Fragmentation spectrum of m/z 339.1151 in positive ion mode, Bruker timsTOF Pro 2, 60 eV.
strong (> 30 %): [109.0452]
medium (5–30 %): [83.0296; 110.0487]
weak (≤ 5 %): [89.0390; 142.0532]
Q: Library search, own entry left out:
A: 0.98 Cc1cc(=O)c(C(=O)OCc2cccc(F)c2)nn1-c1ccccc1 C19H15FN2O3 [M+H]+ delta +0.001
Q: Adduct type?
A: [M+H]+
Q: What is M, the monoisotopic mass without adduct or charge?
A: 338.1067
Q: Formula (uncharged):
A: C19H15FN2O3
Q: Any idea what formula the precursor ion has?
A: C19H16FN2O3+
Q: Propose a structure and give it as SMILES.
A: c1cccc(F)c1COC(=O)c1nn(-c2ccccc2)c(C)cc1=O
Q: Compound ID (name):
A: (2-fluorophenyl)methyl 6-methyl-4-oxo-1-phenyl-1,4-dihydropyridazine-3-carboxylate
